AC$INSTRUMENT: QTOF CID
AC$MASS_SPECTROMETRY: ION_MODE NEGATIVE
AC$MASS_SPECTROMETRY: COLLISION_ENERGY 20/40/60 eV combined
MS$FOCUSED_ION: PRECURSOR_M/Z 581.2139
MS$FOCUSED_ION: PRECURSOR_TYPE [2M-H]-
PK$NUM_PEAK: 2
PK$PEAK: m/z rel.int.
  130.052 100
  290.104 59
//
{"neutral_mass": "291.1107", "formula": "C15H17NO5", "rdbe": "8", "groups": "carboxylic acid, amide, benzene ring, morpholine", "smiles": "O=C(O)C1CN(C(=O)Cc2ccc3c(c2)CCO3)CCO1"}
